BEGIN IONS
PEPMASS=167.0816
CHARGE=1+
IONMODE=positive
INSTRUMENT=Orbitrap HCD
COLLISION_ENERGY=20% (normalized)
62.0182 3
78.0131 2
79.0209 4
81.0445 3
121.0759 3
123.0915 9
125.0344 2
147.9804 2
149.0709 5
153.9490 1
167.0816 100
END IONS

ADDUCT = [M+H]+
CANDIDATE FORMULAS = C8H10N2O2 (+0.6 ppm)
FORMULA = C8H10N2O2
RDBE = 5
SMILES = O=C(O)c1cnn2c1CCCC2
